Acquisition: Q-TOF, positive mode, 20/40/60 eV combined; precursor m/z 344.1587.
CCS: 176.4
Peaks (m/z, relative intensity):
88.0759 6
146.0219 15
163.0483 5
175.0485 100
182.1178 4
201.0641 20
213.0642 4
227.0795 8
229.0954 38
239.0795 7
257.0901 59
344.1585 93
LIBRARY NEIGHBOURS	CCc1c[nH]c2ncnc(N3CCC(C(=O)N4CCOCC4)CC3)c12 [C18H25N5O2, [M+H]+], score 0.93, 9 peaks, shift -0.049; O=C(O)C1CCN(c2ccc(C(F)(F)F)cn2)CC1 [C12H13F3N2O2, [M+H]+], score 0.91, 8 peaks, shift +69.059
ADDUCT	[M+H]+
CANDIDATE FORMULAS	C17H24F2NO2P (+0.4 ppm), C16H20F3N3O2 (+1.9 ppm), C14H17N9O2 (+2.6 ppm), C10H25N5O6S (-3.3 ppm), C14H31ClNO2PS (+3.7 ppm); 52 CHNOPSFCl formulas within 10 ppm
FORMULA	C16H20F3N3O2
FRAGMENTS	257.0901 C12H12F3N2O+, 229.0954 C11H12F3N2+, 175.0485 C7H6F3N2+
NEUTRAL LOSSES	C4H9NO (morpholine) to 257.0901
SMILES	O=C(C1CCN(c2cc(C(F)(F)F)ccn2)CC1)N1CCOCC1
NAME	4-{1-[4-(trifluoromethyl)pyridin-2-yl]piperidine-4-carbonyl}morpholine
